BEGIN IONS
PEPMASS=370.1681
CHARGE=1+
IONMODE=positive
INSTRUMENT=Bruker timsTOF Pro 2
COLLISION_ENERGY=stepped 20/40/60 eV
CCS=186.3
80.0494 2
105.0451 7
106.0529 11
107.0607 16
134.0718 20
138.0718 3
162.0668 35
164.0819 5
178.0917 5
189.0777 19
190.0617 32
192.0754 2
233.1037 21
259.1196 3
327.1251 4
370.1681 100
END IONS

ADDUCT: [M+H]+
FORMULA: C19H20FN5O2
FRAGMENTS: 327.1251 C17H16FN4O2+; 259.1196 C13H15N4O2+; 233.1037 C11H13N4O2+; 190.0617 C9H8N3O2+; 178.0917 C10H11FN2+; 164.0819 C8H10N3O+; 162.0668 C8H8N3O+; 134.0718 C7H8N3+
SMILES: Cc1cc(C(=O)N2CCN(c3ccc(F)cc3)CC2)c2c(=O)[nH]n(C)c2n1
